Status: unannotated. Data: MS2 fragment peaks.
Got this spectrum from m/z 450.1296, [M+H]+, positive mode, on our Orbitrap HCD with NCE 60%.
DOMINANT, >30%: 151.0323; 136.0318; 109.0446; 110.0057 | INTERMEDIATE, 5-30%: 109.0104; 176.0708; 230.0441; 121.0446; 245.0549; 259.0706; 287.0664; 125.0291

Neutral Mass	449.1209
Precursor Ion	C24H21FN3O3S+
Fragments	230.0441 C13H9FNS+, 176.0708 C10H10NO2+, 151.0323 C7H7N2S+, 136.0318 C8H5FO+, 121.0446 C8H6F+, 110.0057 C5H4NS+, 109.0446 C7H6F+, 109.0104 C6H5S+
Diagnostic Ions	109.0446 = fluorobenzyl
Formula	C24H20FN3O3S
Rdbe	16
Class	Organoheterocyclic compounds > Isoquinolines and derivatives > Isoquinolones and derivatives
Groups	amide, lactam, benzene ring, thiophene, aryl fluoride
Smiles	O=C1NCCc2c(OCC(=O)N3N=C(c4cccs4)CC3c3ccc(F)cc3)cccc21
